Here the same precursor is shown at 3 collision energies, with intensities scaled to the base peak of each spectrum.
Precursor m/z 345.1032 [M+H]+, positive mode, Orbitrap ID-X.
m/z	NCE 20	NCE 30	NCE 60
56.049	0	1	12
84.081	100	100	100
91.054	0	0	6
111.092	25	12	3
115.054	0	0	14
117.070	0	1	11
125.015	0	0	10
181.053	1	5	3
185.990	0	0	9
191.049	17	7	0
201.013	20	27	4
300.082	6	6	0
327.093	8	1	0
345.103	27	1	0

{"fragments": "201.013 C9H10ClOS+; 191.049 C6H11N2O3S+; 125.015 C7H6Cl+; 117.070 C9H9+; 115.054 C9H7+; 111.092 C6H11N2+; 84.081 C5H10N+; 56.049 C3H6N+", "formula": "C15H21ClN2O3S", "smiles": "CC(C)c1ccc(Cl)c(S(=O)(=O)NC2CCCCNC2=O)c1"}
